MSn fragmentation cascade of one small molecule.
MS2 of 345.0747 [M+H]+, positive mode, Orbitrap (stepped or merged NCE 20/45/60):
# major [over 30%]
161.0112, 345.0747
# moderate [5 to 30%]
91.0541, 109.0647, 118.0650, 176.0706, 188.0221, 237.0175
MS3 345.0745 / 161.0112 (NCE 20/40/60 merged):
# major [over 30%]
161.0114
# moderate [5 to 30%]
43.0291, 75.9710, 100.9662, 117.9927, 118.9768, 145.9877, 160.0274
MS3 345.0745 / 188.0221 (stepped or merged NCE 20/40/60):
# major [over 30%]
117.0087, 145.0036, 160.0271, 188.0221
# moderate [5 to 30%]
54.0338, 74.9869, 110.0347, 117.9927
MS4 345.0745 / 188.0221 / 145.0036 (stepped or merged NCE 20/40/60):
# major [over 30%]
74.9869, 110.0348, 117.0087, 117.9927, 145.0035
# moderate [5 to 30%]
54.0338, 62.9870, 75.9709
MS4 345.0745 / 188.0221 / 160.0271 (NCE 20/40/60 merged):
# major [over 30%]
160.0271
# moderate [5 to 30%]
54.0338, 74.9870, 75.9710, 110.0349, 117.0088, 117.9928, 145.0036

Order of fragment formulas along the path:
C16H14ClN4O3+, minus C11H8N2O gives C5H6ClN2O2+
Which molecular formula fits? C16H13ClN4O3. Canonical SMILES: COc1cnn(-c2cc(Oc3ccc(C)cc3)ncn2)c(=O)c1Cl.
